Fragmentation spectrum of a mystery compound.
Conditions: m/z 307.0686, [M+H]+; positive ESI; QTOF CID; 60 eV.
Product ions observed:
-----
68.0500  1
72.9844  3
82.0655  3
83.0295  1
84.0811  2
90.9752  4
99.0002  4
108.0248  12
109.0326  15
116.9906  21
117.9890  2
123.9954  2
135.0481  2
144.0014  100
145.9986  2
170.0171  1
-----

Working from [M+H]+: M = 307.0686 - 1.0073 = 306.0613 Da.
Accurate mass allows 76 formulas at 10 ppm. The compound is C12H16ClFN2O2S (+2.7 ppm, 5 rings plus double bonds).
Observed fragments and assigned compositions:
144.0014 C6H4ClFN+, loss of C6H13NO2S
109.0326 C3H9O2S+, loss of C9H8ClFN2
108.0248 C6H3FN+, loss of C6H14ClNO2S
Likely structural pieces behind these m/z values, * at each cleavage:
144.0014 *Cc1c(Cl)ccnc1F
108.0248 *Cc1c(*)ccnc1F
So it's CS(=O)(=O)C1CCCN(Cc2c(Cl)ccnc2F)C1, which fits C12H16ClFN2O2S.
Heads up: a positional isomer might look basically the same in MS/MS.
